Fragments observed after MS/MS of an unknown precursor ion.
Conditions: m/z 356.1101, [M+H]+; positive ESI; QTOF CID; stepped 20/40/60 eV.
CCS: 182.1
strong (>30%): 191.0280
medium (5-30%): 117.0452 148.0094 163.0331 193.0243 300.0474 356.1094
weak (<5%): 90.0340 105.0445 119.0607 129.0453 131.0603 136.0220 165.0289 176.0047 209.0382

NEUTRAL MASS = 355.1024
PRECURSOR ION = C15H22N3O3S2+
FORMULA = C15H21N3O3S2
SMILES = CSc1nc(C(=O)NCCS(=O)(=O)C(C)(C)C)c2ccccn12
